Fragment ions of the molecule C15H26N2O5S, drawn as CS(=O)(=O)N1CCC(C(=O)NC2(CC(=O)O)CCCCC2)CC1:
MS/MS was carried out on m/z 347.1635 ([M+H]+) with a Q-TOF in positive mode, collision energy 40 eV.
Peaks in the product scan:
81.070 0.149 <C6H9+>
84.081 0.248 <C5H10N+>
95.085 0.142 <C7H11+>
98.097 0.290 <C6H12N+>
108.012 0.183 <C2H6NO2S+>
123.081 0.458 <C8H11O+>
162.059 1.000 <C6H12NO2S+>
190.054 0.141 <C7H12NO3S+>
